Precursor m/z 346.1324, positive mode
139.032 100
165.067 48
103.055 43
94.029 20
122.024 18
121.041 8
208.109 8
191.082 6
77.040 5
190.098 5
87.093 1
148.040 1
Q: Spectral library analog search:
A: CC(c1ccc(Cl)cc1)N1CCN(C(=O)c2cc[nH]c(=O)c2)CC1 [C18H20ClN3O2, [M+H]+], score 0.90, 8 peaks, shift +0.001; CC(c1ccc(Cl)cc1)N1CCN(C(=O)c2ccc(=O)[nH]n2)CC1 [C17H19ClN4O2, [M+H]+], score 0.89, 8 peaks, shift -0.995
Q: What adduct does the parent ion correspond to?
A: [M+H]+
Q: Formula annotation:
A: C18H20ClN3O2
Q: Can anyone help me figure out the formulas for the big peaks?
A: 165.067 C8H9N2O2+; 139.032 C8H8Cl+; 103.055 C8H7+
Q: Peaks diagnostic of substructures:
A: 77.040 = phenyl
Q: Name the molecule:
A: 6-{4-[1-(4-chlorophenyl)ethyl]piperazine-1-carbonyl}-1,2-dihydropyridin-2-one
Q: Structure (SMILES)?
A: CC(c1ccc(Cl)cc1)N1CCN(C(=O)c2cccc(=O)[nH]2)CC1
Q: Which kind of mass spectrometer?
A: Bruker timsTOF Pro 2
Q: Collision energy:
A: 40 eV
Q: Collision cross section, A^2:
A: 182.5
